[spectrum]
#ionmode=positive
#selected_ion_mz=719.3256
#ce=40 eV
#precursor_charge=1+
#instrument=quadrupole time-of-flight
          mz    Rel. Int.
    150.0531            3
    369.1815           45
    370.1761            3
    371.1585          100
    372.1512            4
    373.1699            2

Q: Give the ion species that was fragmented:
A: [2M+Na]+
Q: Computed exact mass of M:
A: 348.1685
Q: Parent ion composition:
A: C36H48N4NaO10+
Q: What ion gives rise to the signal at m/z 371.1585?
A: C18H24N2NaO5+
Q: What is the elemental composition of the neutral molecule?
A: C18H24N2O5
Q: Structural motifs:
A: carboxylic acid; amide; pyridine; morpholine
Q: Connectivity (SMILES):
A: C1CCCCC1Oc1cc(C(=O)N2CCOCC2CC(=O)O)ccn1
